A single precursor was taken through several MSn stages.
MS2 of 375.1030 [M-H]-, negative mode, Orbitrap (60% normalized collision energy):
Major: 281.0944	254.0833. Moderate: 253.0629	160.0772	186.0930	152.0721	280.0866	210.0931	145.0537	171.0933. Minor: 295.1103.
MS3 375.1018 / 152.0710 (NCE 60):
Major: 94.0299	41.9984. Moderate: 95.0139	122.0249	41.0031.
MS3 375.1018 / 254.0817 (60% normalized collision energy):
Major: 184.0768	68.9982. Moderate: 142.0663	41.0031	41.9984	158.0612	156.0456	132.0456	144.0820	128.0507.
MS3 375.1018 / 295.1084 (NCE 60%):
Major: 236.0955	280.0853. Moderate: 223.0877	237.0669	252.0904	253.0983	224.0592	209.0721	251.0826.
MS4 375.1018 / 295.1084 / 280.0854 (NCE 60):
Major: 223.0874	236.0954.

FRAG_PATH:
C18H19N2O5S-, minus C10H9NO3S gives C8H10NO2-
Formula	C18H20N2O5S
Smiles	c1c(NS(=O)(=O)c2ccc3c(c2)CCCC(=O)N3)cc(OC)cc1OC
